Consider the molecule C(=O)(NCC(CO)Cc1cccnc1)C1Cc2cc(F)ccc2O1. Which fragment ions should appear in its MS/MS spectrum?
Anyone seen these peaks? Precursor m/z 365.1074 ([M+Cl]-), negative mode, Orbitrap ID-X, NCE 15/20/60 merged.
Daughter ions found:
365.1068=100 61.9880=36 329.1301=32 44.9980=21 137.0414=20
